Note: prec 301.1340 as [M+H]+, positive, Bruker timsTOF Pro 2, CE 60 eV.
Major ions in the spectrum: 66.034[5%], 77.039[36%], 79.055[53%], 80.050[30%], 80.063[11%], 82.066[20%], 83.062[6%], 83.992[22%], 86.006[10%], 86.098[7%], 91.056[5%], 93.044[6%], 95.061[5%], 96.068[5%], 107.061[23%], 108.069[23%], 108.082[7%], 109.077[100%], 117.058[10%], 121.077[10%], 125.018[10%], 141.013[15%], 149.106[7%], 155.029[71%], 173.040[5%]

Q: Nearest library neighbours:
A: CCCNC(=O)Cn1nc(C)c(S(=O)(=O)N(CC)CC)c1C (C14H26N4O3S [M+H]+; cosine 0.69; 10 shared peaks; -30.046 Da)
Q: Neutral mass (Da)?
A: 300.1256
Q: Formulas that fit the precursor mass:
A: C12H20N4O3S (+3.7 ppm), C15H22FO3P (-7.8 ppm), C16H22ClFO2 (-8.4 ppm), C14H21ClN2O3 (+8.8 ppm), C12H23ClF2N2S (+9.6 ppm); 39 CHNOPSFCl formulas within 10 ppm
Q: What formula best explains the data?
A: C12H20N4O3S
Q: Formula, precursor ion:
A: C12H21N4O3S+
Q: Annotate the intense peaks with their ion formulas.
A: 155.029 C6H7N2OS+; 109.077 C6H9N2+; 80.050 C5H6N+
Q: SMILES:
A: Cc1c(S(=O)(=O)N(CC)C2CC2)c(C)nn1CC(N)=O
